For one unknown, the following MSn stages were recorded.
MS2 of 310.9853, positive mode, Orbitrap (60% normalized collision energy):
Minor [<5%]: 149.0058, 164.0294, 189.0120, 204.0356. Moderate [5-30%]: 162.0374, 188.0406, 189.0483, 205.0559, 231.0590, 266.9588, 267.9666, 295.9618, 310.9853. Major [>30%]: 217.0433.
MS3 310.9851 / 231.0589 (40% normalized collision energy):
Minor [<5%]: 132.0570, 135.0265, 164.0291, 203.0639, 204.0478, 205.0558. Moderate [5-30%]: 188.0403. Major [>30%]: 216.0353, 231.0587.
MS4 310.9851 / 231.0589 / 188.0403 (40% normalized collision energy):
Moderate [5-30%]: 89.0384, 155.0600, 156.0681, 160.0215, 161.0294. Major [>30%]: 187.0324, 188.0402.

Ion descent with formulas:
C12H12BrN2OS+, minus BrH gives C12H11N2OS+, minus C2H3O gives C10H8N2S+
Adduct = [M+H]+
Formula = C12H11BrN2OS
Name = 3-(3-bromo-4-methoxyphenyl)-5,6-dihydroimidazo[2,1-b][1,3]thiazole
Smiles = COc1ccc(C2=CSC3=NCCN23)cc1Br
